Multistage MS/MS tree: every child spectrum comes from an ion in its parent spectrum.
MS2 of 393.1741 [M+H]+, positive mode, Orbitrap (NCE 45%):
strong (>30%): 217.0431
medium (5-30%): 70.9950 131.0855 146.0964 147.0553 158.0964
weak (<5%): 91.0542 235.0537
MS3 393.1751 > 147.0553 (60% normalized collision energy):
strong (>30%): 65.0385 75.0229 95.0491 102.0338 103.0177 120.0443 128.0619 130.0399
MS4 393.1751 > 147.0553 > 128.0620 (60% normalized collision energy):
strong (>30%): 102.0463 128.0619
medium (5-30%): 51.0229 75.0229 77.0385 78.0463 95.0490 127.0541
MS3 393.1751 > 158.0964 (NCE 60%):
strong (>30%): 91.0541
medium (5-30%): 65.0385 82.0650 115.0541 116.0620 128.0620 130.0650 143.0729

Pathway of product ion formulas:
C22H25N4OS+ -(C11H13N3OS)-> C11H12N+
1. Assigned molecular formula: C22H24N4OS
2. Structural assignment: c1cc(-c2nc(CN3CC(CN)C(c4ccccc4)C3)cs2)ccc1C(N)=O
